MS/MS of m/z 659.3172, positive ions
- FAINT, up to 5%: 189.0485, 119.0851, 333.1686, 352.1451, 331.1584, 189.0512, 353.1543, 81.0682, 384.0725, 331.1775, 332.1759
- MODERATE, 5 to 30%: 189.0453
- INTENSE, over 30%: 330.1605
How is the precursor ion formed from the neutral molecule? [2M+H]+
Deduce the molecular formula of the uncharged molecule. C18H20FN3O2
Which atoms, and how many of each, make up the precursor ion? C36H41F2N6O4+
Which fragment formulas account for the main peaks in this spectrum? 189.0453 C10H6FN2O+
Structure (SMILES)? O=C(c1ccn(-c2cccc(F)c2)n1)N1CC2CCCC2(CO)C1
What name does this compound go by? rac-[(3aR,6aR)-2-[1-(3-fluorophenyl)-1H-pyrazole-3-carbonyl]-octahydrocyclopenta[c]pyrrol-3a-yl]methanol
Instrument: Bruker timsTOF Pro 2
Energy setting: 20/40/60 eV combined
CCS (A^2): 253.8
